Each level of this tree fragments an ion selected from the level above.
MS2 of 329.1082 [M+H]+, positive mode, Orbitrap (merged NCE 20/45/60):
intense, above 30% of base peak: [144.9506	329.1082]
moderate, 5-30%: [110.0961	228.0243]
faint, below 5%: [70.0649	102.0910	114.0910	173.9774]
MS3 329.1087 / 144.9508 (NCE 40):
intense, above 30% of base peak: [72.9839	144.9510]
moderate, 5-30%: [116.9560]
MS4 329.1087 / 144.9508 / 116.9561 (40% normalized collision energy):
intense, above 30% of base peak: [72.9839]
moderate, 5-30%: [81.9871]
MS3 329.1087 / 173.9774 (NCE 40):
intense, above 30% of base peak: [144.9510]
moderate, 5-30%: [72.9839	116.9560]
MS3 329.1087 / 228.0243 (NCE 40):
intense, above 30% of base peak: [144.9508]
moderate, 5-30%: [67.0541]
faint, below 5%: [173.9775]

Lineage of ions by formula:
C15H22ClN2O2S+, minus C10H20N2O gives C5H2ClOS+, minus CO gives C4H2ClS+
C15H22ClN2O2S+, minus C9H17NO gives C6H5ClNOS+
C15H22ClN2O2S+, minus C5H11NO gives C10H11ClNOS+
{"formula": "C15H21ClN2O2S", "smiles": "COC1CCN(C2CCN(C(=O)c3ccc(Cl)s3)CC2)C1"}
